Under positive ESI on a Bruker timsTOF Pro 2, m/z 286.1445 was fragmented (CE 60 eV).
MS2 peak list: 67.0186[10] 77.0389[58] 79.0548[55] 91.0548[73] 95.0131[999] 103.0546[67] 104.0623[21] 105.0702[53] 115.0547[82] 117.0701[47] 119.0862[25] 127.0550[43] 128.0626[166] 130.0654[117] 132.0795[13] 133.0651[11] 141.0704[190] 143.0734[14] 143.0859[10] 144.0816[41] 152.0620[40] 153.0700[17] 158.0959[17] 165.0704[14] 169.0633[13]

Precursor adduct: [M+H]+
Elemental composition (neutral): C17H19NO3
Give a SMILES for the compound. CCc1ccc(C2CN(C(=O)c3ccco3)CCO2)cc1
